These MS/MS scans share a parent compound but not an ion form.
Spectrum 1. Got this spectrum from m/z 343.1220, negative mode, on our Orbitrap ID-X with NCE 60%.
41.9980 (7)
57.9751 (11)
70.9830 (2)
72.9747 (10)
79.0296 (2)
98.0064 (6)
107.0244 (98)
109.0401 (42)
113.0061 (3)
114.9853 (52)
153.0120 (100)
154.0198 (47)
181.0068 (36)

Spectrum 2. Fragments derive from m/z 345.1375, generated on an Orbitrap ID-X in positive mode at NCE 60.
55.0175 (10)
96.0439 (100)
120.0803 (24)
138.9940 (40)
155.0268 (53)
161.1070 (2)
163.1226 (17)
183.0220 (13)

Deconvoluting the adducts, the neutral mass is 344.1293 from 343.1220 as [M-H]-; 344.1302 from 345.1375 as [M+H]+.
formula	C17H20N4O2S
fragments	from the [M-H]- precursor, 181.0068 C7H5N2O2S-; 154.0198 C6H6N2OS-; 153.0120 C6H5N2OS-; 109.0401 C5H5N2O-; 107.0244 C5H3N2O-
smiles	Cc1cc(=O)nc(SCC(=O)N2CCN(c3ccccc3)CC2)[nH]1
